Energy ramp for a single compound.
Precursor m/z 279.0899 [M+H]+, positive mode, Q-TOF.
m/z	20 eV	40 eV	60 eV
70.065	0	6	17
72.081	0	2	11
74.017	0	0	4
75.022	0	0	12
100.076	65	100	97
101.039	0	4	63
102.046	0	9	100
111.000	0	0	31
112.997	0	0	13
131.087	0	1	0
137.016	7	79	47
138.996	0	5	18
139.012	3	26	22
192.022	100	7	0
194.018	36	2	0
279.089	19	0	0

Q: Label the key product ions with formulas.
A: 192.022 C10H7ClNO+, 111.000 C6H4Cl+, 100.076 C5H10NO+, 75.022 C6H3+, 72.081 C4H10N+, 70.065 C4H8N+
Q: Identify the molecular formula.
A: C14H15ClN2O2
Q: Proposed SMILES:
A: Clc1cccc(-c2cnc(CN3CCOCC3)o2)c1
Q: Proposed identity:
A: 4-{[5-(3-chlorophenyl)-1,3-oxazol-2-yl]methyl}morpholine
